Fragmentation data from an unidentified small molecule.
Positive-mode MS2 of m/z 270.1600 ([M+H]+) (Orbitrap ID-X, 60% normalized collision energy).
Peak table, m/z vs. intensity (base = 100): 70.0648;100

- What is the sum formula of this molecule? C16H19N3O
- Molecular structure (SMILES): c1ccc2c(c1)CCC2Cc1nc(C2CCCN2)no1
